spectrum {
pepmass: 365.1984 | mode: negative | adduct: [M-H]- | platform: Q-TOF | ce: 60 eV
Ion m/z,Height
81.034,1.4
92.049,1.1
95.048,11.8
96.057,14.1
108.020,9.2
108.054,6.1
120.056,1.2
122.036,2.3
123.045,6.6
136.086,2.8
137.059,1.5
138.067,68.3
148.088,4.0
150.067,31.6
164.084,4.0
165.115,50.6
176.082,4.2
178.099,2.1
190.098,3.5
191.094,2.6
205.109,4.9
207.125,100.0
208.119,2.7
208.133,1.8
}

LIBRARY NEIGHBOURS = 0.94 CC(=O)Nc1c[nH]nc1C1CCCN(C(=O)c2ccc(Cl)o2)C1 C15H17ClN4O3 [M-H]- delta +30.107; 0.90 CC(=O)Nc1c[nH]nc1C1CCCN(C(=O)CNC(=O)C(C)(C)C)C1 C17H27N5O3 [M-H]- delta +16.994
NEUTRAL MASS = 366.2056
CANDIDATE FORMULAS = C21H26N4O2 (+0.3 ppm), C14H26N10S (-1.6 ppm), C17H32ClFN2O3 (-7.8 ppm); 40 CHNOPSFCl formulas within 10 ppm
FORMULA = C21H26N4O2
PRECURSOR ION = C21H25N4O2-
SMILES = CC(=O)Nc1cn[nH]c1C1CCCN(C(=O)C2CCCc3ccccc32)C1
